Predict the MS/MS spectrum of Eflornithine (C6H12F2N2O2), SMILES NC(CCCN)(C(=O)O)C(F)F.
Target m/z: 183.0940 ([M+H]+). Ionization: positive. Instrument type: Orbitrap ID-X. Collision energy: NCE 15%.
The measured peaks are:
120.0616 | 33 C5H8F2N+; 165.0832 | 6 C6H11F2N2O+; 166.0671 | 100 C6H10F2NO2+; 183.0938 | 16 C6H13F2N2O2+
